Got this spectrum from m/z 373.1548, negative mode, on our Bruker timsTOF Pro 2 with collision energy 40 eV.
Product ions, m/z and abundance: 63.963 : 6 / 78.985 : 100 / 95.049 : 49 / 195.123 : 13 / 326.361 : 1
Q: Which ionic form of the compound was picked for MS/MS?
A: [M+HCOO]-
Q: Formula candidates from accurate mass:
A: C14H24N4O3S (-1.0 ppm), C16H25ClF4 (-4.6 ppm), C14H29FO3S2 (+7.3 ppm), C11H23ClF2N6O (-7.3 ppm), C21H25ClO (-8.5 ppm); 44 CHNOPSFCl formulas within 10 ppm
Q: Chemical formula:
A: C14H24N4O3S
Q: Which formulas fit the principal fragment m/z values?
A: 95.049 C6H7O-, 78.985 CH3O2S-, 63.963 O2S-
Q: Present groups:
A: sulfone; urea; pyrazole
Q: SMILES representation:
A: CCC(C)n1nc(NC(=O)NC2(C)CCS(=O)(=O)C2)cc1C
